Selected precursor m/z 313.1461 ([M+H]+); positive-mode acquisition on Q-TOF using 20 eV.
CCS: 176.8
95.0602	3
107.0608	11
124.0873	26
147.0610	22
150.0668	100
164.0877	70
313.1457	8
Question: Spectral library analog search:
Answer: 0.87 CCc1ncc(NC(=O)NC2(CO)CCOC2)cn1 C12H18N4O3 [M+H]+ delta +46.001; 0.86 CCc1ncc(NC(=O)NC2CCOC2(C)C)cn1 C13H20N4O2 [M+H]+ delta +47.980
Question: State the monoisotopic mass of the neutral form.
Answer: 312.1386
Question: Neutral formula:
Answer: C17H17FN4O
Question: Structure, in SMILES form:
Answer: O=C(NCCc1cnccn1)NC1C2Cc3cc(F)ccc3C21
Question: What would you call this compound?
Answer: 3-{4-fluoro-1H,1aH,6H,6aH-cyclopropa[a]inden-1-yl}-1-[2-(pyrazin-2-yl)ethyl]urea
